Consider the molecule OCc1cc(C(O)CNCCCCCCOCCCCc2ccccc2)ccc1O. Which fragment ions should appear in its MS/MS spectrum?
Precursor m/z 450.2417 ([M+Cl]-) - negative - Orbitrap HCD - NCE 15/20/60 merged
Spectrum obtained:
strong (>30%): 414.2633 [C25H36NO4-]
medium (5-30%): 106.0417 133.0526 [C8H7NO-] 163.0630 [C9H9NO2-] 366.2426 394.2375 396.2513 [C25H34NO3-]
weak (<5%): 93.0341 [C6H5O-]
